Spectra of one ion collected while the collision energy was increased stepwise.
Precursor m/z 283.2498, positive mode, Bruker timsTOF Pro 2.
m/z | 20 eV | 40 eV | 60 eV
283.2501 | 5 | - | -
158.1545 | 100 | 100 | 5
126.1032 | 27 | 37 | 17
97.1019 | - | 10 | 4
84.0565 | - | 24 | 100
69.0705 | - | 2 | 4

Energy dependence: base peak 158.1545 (C9H20NO+) at low CE -> 84.0565 (C3H6N3+) at high CE.
- How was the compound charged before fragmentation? [M+H]+
- Key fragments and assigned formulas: 158.1545 C9H20NO+, 126.1032 C6H12N3+, 97.1019 C7H13+, 84.0565 C3H6N3+
- Molecular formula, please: C15H30N4O
- SMILES: CCCn1c(C)nnc1CN(C)C(CO)CC(C)(C)C
